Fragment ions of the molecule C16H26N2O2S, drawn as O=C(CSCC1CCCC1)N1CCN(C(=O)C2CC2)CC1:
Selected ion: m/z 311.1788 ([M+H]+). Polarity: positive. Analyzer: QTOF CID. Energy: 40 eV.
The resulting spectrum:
strong (>30%): 87.0921 [C4H11N2+]
medium (5-30%): 69.0338 [C4H5O+] 81.0704 [C6H9+] 155.1185 [C8H15N2O+] 161.0751 [C6H13N2OS+] 243.1531 [C12H23N2OS+]
weak (<5%): 83.0860 [C6H11+] 118.0326 [C4H8NOS+]
CCS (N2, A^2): 180.7
